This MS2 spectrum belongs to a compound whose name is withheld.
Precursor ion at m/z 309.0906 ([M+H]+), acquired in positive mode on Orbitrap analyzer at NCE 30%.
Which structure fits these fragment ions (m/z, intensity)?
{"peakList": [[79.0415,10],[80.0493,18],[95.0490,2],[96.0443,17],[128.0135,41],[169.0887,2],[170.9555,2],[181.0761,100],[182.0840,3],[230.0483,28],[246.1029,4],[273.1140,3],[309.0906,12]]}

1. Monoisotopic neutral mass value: 308.0829
2. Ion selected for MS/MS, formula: C17H14ClN4+
3. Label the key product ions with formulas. 230.0483 C12H9ClN3+; 181.0761 C12H9N2+; 128.0135 C5H5ClN2+; 80.0493 C5H6N+; 79.0415 C5H5N+
4. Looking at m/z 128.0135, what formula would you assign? C5H5ClN2+
5. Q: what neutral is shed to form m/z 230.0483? C5H5N
6. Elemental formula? C17H13ClN4
7. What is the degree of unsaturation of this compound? 13
8. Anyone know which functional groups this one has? aniline nitrogen; benzene ring; pyridine; aryl chloride
9. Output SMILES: Clc1ccc(NN=C(c2ccccc2)c2ccccn2)nc1
